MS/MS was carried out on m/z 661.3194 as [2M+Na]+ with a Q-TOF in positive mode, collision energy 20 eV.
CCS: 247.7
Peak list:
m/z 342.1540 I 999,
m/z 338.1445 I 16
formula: C15H21N5O3
precursor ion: C30H42N10NaO6+
fragments: 342.1540 C15H21N5NaO3+
